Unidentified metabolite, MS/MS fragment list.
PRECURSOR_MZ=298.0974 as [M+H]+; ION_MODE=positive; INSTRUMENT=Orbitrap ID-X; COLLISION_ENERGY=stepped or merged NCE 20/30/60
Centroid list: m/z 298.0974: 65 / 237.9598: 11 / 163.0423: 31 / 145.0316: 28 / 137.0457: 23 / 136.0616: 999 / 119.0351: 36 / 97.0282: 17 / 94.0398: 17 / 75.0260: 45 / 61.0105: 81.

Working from [M+H]+: M = 298.0974 - 1.0073 = 297.0901 Da.
Within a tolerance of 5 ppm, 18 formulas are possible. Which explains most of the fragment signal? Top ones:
C9H9F2N9O +1.0 ppm, 88%
C11H13ClFN7 -1.3 ppm, 88%
C11H15N5O3S +1.9 ppm, 99%
C7H14F2N7O2P -4.5 ppm, 87%
For C11H15N5O3S, m/z 61.0105 corresponds to C2H5S+; C9H9F2N9O offers no such fragment.
C11H15N5O3S (+1.9 ppm, RDBE 7) gives the best fit to the product ions.
The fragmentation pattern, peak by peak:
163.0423 C6H11O3S+, loss of C5H5N5
136.0616 C5H6N5+, loss of C6H10O3S; protonated adenine
119.0351 C5H3N4+, loss of C6H13NO3S
75.0260 C3H7S+, loss of C8H9N5O3
61.0105 C2H5S+, loss of C9H11N5O3
Substructure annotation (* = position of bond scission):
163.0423 *C1OC(CSC)C(O)C1O
136.0616 *n1cnc2c(N)ncnc21
119.0351 *c1ncnc2c1ncn2*
75.0260 *C(*)CSC
Metabolite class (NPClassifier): Carbohydrates; Nucleosides
Top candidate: 2-(6-aminopurin-9-yl)-5-(methylsulfanylmethyl)oxolane-3,4-diol, C11H15N5O3S, SMILES CSCC1OC(n2cnc3c(N)ncnc32)C(O)C1O
